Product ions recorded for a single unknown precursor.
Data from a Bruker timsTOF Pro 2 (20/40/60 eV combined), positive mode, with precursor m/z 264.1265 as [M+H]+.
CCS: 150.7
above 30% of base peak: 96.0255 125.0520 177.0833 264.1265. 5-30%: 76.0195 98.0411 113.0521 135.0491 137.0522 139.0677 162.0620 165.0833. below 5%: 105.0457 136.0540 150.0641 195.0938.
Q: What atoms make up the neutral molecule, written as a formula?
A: C12H14FN5O
Q: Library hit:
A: 1-(3-fluoropyridin-2-yl)-3-[(1H-1,2,3-triazol-1-yl)methyl]pyrrolidin-3-ol
Q: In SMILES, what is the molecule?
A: OC1(Cn2ccnn2)CCN(c2ncccc2F)C1
